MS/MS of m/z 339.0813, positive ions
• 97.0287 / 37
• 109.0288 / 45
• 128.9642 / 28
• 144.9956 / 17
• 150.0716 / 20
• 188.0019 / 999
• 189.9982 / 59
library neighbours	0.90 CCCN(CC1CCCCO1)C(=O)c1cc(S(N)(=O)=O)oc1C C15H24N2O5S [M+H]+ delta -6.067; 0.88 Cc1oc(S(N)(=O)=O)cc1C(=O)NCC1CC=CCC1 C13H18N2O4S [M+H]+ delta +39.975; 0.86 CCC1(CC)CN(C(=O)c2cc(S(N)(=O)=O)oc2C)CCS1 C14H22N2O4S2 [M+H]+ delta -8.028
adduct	[M+H]+
candidate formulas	C15H15FN2O4S (+1.1 ppm), C14H14N2O8 (-2.9 ppm), C18H14F4S (-3.6 ppm), C13H12F2N6OS (-6.2 ppm), C12H19FN2O4S2 (-8.9 ppm); 105 CHNOPSFCl formulas within 10 ppm
formula	C15H15FN2O4S
fragments	188.0019 C6H6NO4S+, 109.0288 C6H5O2+
groups	amide; sulfonamide; benzene ring; furan; aryl fluoride
smiles	Cc1oc(S(N)(=O)=O)cc1C(=O)Nc1ccc(C2CC2)c(F)c1
instrument	Bruker timsTOF Pro 2
collision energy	40 eV
ccs	187.7
